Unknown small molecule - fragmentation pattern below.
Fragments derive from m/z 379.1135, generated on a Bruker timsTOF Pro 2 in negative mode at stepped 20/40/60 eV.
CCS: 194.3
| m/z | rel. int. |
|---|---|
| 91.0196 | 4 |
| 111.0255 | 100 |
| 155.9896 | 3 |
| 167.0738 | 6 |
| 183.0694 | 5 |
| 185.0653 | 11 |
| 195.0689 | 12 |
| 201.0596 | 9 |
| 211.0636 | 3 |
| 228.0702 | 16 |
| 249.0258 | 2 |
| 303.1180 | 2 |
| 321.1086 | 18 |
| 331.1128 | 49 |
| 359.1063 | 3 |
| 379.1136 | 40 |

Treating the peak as [M-H]- leaves a neutral of 379.1135 + 1.0073 = 380.1208 Da.
10 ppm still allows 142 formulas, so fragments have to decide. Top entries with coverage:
C18H21FN2O4S +0.4 ppm, 99%
C11H21FN8O2S2 -1.4 ppm, 99%
C14H20N8OS2 +1.6 ppm, 99%
Tie-break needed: C18H21FN2O4S = C14H20N8OS2 on fragment coverage. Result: C18H21FN2O4S (+0.4 ppm, RDBE 9).
Observed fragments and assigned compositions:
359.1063 C18H19N2O4S-, loss of hydrogen fluoride (FH)
321.1086 C16H18FN2O2S-, loss of C2H2O2
111.0255 C6H4FO-, loss of C12H16N2O3S
Matched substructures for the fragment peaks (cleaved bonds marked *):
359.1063 *c1ccccc1OCC(=O)Nc1ccc(S(=O)(=O)N(C)C(C)C)cc1
111.0255 *Oc1ccccc1F
Formula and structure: C18H21FN2O4S; O=C(COc1ccccc1F)Nc1ccc(S(=O)(=O)N(C)C(C)C)cc1
